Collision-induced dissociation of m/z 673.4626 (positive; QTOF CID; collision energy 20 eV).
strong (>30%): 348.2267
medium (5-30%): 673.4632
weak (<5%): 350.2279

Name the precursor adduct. [2M+Na]+. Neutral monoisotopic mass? 325.2365. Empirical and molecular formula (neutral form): C17H31N3O3.
